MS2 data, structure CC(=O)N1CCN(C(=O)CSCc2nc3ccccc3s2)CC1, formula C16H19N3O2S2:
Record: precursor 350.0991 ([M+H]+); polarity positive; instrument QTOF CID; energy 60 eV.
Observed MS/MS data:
# m/z	I(rel)	assignment
136.0223	1000	C7H6NS+
179.9940	707	C8H6NS2+
148.0219	488	C8H6NS+
150.0375	138	C8H8NS+
109.0112	130
87.0922	99	C4H11N2+
104.0498	54
159.0592	53	C6H11N2OS+
85.0768	40	C4H9N2+
114.0378	32	C5H8NS+
131.0647	30	C5H11N2S+
121.0114	25
117.0480	25
116.0170	24	C4H6NOS+
194.0093	21	C9H8NS2+
88.0224	21	C3H6NS+
